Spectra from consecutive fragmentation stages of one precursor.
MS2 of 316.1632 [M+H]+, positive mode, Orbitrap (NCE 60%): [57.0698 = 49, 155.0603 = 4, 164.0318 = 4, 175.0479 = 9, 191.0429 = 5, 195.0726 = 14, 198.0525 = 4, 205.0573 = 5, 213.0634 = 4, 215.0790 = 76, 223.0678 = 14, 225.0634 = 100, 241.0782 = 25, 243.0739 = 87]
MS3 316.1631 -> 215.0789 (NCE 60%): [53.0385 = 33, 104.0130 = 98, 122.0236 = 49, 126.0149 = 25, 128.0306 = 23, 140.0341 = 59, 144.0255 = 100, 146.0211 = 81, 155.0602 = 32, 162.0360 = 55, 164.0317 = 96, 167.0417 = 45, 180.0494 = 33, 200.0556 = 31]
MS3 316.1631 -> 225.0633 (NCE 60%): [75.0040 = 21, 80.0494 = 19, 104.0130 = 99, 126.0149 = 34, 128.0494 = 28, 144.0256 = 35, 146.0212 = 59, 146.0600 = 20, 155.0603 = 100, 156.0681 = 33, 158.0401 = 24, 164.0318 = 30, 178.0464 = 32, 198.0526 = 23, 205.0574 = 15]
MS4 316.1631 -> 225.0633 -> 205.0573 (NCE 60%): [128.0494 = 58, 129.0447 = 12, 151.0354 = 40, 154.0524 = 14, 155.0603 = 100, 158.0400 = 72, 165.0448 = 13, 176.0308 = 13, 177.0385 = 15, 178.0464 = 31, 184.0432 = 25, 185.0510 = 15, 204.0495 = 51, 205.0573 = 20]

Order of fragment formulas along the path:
C15H21F3N3O+ -(C5H11NO)-> C10H10F3N2+
C15H21F3N3O+ -(C4H13NO)-> C11H8F3N2+ -(FH)-> C11H7F2N2+
Question: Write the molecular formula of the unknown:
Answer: C15H20F3N3O
Question: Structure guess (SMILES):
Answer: CC(C)(C)NC(=O)C1CCN(c2cccc(C(F)(F)F)n2)C1
